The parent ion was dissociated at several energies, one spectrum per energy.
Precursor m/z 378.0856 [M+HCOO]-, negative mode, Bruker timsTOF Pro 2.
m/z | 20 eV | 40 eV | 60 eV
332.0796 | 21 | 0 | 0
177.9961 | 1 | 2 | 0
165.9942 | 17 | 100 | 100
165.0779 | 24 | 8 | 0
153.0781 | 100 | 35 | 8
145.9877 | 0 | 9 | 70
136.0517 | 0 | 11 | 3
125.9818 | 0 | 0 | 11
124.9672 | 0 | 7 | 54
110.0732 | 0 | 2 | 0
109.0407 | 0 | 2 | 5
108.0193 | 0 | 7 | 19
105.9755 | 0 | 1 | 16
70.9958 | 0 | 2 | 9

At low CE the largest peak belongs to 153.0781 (C6H9N4O-); by high CE, 165.9942 (C5H3F3NS-) is largest.
Fragments	332.0796 C12H13F3N5OS-, 165.9942 C5H3F3NS-, 165.0779 C7H9N4O-, 153.0781 C6H9N4O-, 145.9877 C5H2F2NS-, 136.0517 C6H6N3O-, 125.9818 C5HFNS-, 108.0193 C4H2N3O-
Formula	C12H14F3N5OS
Smiles	CCn1cc(NC(=O)NCCc2nc(C(F)(F)F)cs2)cn1
Name	3-(1-ethyl-1H-pyrazol-4-yl)-1-{2-[4-(trifluoromethyl)-1,3-thiazol-2-yl]ethyl}urea
